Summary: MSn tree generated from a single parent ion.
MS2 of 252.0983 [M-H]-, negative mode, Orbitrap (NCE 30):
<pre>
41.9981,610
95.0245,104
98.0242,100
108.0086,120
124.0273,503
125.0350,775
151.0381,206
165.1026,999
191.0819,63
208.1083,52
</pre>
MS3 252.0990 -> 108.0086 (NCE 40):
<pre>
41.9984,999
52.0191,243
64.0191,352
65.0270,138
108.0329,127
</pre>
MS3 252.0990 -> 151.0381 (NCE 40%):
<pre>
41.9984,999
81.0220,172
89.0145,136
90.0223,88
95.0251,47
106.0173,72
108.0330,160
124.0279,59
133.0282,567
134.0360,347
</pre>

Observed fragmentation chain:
C11H14N3O4- -(C6H12N2O2)-> C5H2NO2-
C11H14N3O4- -(C5H9O2)-> C6H5N3O2-
Which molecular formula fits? C11H15N3O4
SMILES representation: CC(C)CC(NC(=O)c1ccc(=O)[nH]n1)C(=O)O
